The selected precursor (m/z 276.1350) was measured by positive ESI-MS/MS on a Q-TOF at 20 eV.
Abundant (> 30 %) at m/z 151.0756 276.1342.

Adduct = [M+H]+
Formula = C14H17N3O3
Fragments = 151.0756 C9H11O2+
Smiles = c1cc(CN(C)c2cc(O)ncn2)cc(OC)c1OC
